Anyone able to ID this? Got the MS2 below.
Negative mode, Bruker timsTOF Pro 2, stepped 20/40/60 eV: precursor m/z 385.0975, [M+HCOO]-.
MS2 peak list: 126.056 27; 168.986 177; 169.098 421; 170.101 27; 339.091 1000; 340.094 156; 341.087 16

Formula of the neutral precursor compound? C16H18ClFN2O3. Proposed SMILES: NC(=O)C12CCOCC1CN(C(=O)Cc1ccc(F)cc1Cl)C2.
